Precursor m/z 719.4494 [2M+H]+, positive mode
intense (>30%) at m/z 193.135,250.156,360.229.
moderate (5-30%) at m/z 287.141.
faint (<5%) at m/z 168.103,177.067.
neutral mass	359.2209
formula	C20H29N3O3
fragments	360.229 C20H30N3O3+; 287.141 C16H19N2O3+; 250.156 C13H20N3O2+; 193.135 C11H17N2O+; 168.103 C9H14NO2+
groups	amide, benzene ring
smiles	C1CCCCC1C(=O)NCC(=O)Nc1cccc(C(=O)N(CC)CC)c1
instrument	Bruker timsTOF Pro 2
collision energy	40 eV
ccs	275.8
